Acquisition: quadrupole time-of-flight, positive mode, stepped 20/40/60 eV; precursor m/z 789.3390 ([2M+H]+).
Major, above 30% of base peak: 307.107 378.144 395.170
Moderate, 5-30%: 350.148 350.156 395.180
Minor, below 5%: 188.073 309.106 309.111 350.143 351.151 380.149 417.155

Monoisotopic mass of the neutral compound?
394.1641
Chemical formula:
C21H22N4O4
Top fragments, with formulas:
378.144 C21H20N3O4+; 350.148 C20H20N3O3+; 307.107 C18H15N2O3+
Sum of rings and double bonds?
13
Write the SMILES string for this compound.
CC(=O)N1CCc2cc(C(=O)Nc3cccc(C(=O)N(C)CC(N)=O)c3)ccc21
